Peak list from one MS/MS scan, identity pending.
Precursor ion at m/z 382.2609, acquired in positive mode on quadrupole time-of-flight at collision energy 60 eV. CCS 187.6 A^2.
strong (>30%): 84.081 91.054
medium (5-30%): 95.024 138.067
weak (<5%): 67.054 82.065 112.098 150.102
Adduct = [M+H]+
Formula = C22H31N5O
Smiles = CC1CCN(C(=O)c2ccn(C3CCCNC3)n2)CCN1Cc1ccccc1
